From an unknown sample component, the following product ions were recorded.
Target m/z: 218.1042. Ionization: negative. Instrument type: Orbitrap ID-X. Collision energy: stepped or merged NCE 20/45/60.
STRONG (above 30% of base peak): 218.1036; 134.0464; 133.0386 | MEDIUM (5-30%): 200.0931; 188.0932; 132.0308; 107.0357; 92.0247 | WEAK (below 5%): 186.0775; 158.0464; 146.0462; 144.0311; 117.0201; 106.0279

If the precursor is [M-H]-, then M = 218.1042 + 1.0073 = 219.1115 Da.
Exam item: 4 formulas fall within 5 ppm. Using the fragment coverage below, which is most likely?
C10H21NS2 -0.3 ppm, 0%
C10H13N5O -2.4 ppm, 100%
C5H13F4N5 +3.5 ppm, 29%
Checked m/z 200.0931 again - fits C10H10N5- under C10H13N5O, nothing fits under C5H13F4N5.
Best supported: C10H13N5O, mass error -2.4 ppm, RDBE 7.
My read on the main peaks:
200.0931 C10H10N5-, loss of water (H2O)
188.0932 C9H10N5-, loss of formaldehyde (CH2O)
134.0464 C5H4N5-, loss of C5H8O; deprotonated adenine
133.0386 C5H3N5-, loss of C5H9O
132.0308 C5H2N5-, loss of C5H10O
117.0201 C5HN4-, loss of C5H11NO
Biosynthetic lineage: Alkaloids / Pseudoalkaloids
Result: trans-Zeatin | C10H13N5O | CC(=CCNc1ncnc2nc[nH]c12)CO
